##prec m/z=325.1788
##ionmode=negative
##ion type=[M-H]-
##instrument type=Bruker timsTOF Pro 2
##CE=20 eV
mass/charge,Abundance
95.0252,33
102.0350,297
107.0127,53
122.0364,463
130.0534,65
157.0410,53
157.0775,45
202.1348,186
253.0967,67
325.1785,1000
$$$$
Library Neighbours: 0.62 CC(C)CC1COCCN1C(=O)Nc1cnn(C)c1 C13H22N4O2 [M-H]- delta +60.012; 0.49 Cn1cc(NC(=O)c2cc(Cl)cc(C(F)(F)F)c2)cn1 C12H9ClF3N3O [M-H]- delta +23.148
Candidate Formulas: C14H31O6P (+0.8 ppm), C17H22N6O (+1.7 ppm), C9H26N8O3S (+3.7 ppm), C21H26O3 (-6.5 ppm), C12H28FN4O3P (-6.8 ppm); 33 CHNOPSFCl formulas within 10 ppm
Formula: C17H22N6O
Smiles: CN(C)CCN(Cc1ccc(C#N)cc1)C(=O)Nc1cnn(C)c1
Name: 1-[(4-cyanophenyl)methyl]-1-[2-(dimethylamino)ethyl]-3-(1-methyl-1H-pyrazol-4-yl)urea
